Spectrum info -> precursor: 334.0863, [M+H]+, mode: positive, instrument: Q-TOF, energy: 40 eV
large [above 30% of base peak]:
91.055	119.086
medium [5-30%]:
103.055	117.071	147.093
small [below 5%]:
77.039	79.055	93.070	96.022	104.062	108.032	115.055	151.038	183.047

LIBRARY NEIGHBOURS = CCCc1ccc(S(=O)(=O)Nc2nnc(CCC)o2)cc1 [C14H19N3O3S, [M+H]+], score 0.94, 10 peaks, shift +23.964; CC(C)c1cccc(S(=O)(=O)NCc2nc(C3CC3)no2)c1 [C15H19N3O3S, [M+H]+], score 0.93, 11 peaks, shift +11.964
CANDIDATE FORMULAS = C23H11NO2 (+0.1 ppm), C9H14F3N3O7 (+1.9 ppm), C15H15N3O4S (+2.1 ppm), C9H16N7O3PS (+5.2 ppm), C15H16ClN5S (-7.4 ppm); 76 CHNOPSFCl formulas within 10 ppm
FORMULA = C15H15N3O4S
FRAGMENTS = 119.086 C9H11+, 117.071 C9H9+, 104.062 C8H8+, 103.055 C8H7+, 91.055 C7H7+, 79.055 C6H7+, 77.039 C6H5+
DIAGNOSTIC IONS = 91.055 = benzyl/tropylium, 77.039 = phenyl
RDBE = 10
SMILES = CC(C)c1ccc(S(=O)(=O)Nc2nnc(-c3ccco3)o2)cc1
